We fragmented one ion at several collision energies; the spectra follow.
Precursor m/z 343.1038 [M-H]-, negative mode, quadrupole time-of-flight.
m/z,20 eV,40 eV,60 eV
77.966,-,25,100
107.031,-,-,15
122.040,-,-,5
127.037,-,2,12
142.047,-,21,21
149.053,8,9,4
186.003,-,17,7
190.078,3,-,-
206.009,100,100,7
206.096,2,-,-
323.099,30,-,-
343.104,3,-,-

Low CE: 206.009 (C7H6F2NO2S-) most intense. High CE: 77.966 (NO2S-) most intense.
formula: C14H18F2N4O2S
smiles: Cc1nnc(C(NS(=O)(=O)c2cc(F)c(C)cc2F)C(C)C)[nH]1
name: 2,5-difluoro-4-methyl-N-[2-methyl-1-(5-methyl-4H-1,2,4-triazol-3-yl)propyl]benzene-1-sulfonamide
